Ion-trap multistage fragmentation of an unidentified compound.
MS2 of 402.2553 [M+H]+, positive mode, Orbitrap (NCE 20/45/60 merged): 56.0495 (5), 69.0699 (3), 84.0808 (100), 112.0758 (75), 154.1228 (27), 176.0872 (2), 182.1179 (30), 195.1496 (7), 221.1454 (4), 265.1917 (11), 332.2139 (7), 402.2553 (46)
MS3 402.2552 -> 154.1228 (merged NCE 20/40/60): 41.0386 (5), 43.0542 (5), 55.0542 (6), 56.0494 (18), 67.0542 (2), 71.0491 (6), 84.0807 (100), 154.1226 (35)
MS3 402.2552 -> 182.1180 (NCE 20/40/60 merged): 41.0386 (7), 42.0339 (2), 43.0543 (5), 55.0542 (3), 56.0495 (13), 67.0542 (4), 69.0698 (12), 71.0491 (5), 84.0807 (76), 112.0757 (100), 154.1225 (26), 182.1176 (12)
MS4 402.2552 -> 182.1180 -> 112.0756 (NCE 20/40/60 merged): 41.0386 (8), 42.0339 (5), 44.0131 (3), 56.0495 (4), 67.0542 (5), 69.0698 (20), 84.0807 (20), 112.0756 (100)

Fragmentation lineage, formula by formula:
C23H33FN3O2+ -(C14H17FN2O)-> C9H16NO+
C23H33FN3O2+ -(C13H17FN2)-> C10H16NO2+ -(C4H6O)-> C6H10NO+
Molecular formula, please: C23H32FN3O2. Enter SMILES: C(C)CC(=O)N1CCCC(C(=O)N2CCC(N3CCc4cc(F)ccc43)CC2)C1.
